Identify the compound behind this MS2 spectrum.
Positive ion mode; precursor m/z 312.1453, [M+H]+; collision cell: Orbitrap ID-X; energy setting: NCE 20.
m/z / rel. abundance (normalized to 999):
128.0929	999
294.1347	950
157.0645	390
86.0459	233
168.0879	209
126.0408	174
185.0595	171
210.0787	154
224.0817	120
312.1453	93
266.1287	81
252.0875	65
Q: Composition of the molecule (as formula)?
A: C16H17N5O2
Q: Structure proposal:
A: CCCn1nnc(NC(=O)COc2ccc3ccccc3c2)n1
Q: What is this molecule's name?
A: 2-(2-naphthyloxy)-N-(2-propyl-2H-tetraazol-5-yl)acetamide
